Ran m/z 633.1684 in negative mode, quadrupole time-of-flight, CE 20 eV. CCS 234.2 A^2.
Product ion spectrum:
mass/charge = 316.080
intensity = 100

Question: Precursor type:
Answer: [2M-H]-
Question: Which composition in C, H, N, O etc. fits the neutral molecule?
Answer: C14H14F3NO4
Question: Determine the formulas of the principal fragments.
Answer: 316.080 C14H13F3NO4-
